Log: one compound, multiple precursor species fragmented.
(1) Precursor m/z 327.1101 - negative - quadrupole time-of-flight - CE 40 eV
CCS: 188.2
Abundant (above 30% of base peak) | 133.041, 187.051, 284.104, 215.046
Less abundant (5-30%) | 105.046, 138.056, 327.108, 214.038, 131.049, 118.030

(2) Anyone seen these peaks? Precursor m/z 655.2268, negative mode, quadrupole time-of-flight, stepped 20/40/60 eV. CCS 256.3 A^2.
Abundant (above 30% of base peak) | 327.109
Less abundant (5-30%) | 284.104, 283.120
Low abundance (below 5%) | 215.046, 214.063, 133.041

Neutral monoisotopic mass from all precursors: 328.1174 from 327.1101 as [M-H]-, 328.1170 from 655.2268 as [2M-H]-.
- what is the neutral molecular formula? C16H16N4O4
- MS2 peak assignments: from the [2M-H]- precursor, 327.109 C16H15N4O4-, 284.104 C15H14N3O3-, 283.120 C15H15N4O2-
- Top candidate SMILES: O=C(Nc1ccc(-c2noc(=O)[nH]2)cc1)C1CC(=O)N(C2CC2)C1
